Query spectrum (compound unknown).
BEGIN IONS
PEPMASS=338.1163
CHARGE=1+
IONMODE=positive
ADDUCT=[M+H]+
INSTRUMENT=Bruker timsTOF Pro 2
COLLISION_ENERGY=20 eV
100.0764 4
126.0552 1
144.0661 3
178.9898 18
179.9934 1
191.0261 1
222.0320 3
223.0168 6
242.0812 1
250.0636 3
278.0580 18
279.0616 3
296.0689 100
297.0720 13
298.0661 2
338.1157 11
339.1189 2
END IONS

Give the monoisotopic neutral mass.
337.1081
Main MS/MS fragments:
296.0689 C14H15ClNO4+, 278.0580 C14H13ClNO3+, 178.9898 C9H4ClO2+
Looking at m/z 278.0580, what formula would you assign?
C14H13ClNO3+
Notable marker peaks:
100.0764 = methylene-morpholinium
What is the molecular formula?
C17H20ClNO4
Note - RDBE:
8
Notes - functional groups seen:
amide; benzene ring; morpholine; furan; aryl chloride
In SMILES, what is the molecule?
CC(C)OCC1CN(C(=O)c2oc3ccccc3c2Cl)CCO1
